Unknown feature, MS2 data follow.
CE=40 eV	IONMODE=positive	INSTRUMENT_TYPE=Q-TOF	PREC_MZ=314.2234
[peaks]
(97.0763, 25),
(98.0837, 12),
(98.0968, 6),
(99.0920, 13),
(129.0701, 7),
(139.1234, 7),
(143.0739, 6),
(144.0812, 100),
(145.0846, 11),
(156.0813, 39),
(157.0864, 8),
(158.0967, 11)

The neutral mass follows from [M+H]+ as 314.2234 - 1.0073 = 313.2161 Da.
The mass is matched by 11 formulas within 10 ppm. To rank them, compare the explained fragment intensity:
C19H27N3O +2.3 ppm, 92%
C9H25F2N9O +3.5 ppm, 79%
C16H28FN3O2 -1.4 ppm, 30%
C12H24FN9 +7.2 ppm, 28%
Selected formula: C19H27N3O (error +2.3 ppm, RDBE 8).
Subformula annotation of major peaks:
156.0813 C11H10N+, loss of C8H18N2O
144.0812 C10H10N+, loss of C9H18N2O
99.0920 C5H11N2+, loss of C14H17NO
98.0837 C5H10N2+, loss of C14H18NO
97.0763 C5H9N2+, loss of C14H19NO
Substructure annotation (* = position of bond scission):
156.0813 *Cc1cc(C)nc2ccccc12
144.0812 *c1cc(C)nc2ccccc12
Answer: C19H27N3O, Cc1cc(CN2CCN(CC(C)(C)O)CC2)c2ccccc2n1
